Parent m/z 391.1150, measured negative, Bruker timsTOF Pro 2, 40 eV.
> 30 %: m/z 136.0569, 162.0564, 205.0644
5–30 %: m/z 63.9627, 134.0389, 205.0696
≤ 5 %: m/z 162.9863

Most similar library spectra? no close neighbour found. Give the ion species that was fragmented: [M+HCOO]-. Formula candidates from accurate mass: C13H14F4N6O (+0.8 ppm), C15H20F2N2O3S (+1.5 ppm), C18H22N2OS2 (-1.6 ppm), C21H18N2OS (+8.1 ppm); 88 CHNOPSFCl formulas within 10 ppm. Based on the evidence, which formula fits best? C15H20F2N2O3S. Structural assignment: N(CCc1c(F)cccc1F)C(=O)NCC1CCS(=O)(=O)CC1.
